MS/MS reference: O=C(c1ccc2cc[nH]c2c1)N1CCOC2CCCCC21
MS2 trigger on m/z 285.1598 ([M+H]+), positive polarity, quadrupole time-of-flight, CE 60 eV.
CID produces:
Large, >30%: [116.0499]
Medium, 5-30%: [89.0386; 144.0447]
CCS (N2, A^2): 167.4
